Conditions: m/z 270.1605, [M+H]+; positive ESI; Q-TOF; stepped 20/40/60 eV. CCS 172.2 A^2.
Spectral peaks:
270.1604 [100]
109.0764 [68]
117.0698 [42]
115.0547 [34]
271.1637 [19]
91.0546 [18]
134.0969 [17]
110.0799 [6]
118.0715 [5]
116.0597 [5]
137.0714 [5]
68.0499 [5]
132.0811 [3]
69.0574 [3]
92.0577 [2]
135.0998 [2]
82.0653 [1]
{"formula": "C16H19N3O", "smiles": "Cc1n[nH]c(C)c1CC(=O)N1Cc2ccccc2C1C", "name": "2-(3,5-dimethyl-1H-pyrazol-4-yl)-1-(1-methyl-2,3-dihydro-1H-isoindol-2-yl)ethan-1-one"}
